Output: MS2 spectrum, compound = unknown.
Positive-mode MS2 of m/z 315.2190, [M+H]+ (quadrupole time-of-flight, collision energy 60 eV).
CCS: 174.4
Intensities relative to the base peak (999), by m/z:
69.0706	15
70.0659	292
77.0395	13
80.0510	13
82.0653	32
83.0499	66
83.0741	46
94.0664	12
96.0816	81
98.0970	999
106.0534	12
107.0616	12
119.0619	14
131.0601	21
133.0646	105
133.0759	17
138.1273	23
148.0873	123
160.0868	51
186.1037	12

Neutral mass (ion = [M+H]+): 315.2190 - 1.0073 = 314.2117 Da.
Considering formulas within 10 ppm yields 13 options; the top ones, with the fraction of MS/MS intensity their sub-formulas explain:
C15H27FN4O2 -0.3 ppm, 84%
C16H31N2O2P -1.9 ppm, 93%
C17H31ClN2O -2.4 ppm, 91%
C18H26N4O +3.4 ppm, 100%
C11H23FN10 +8.3 ppm, 92%
C18H26N4O explains the most fragment signal, so it is taken as the formula (+3.4 ppm, 8 rings plus double bonds).
Taking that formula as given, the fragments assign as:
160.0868 C9H10N3+, loss of C9H17NO
148.0873 C8H10N3+, loss of C10H17NO
98.0970 C6H12N+, loss of C12H15N3O
96.0816 C6H10N+, loss of C12H17N3O
83.0741 C5H9N+, loss of C13H18N3O
83.0499 C5H7O+, loss of C13H20N4
70.0659 C4H8N+, loss of C14H19N3O
Suggested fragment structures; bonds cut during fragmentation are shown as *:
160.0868 *C(*)Nc1nc2ccccc2n1C
148.0873 *Nc1nc2ccccc2n1C
98.0970 *CN1CCC(*)CC1
96.0816 *CN1CCC(*)CC1
Final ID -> Cn1c(NC2CCN(CC3CCOC3)CC2)nc2ccccc21 | C18H26N4O
